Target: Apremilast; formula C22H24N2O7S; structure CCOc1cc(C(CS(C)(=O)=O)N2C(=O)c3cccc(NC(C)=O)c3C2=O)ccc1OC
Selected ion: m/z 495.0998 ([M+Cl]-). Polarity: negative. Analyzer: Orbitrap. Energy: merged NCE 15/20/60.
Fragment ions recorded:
63.9618 722 = O2S-
78.9851 999
161.0345 799
203.0449 496
459.1202 811
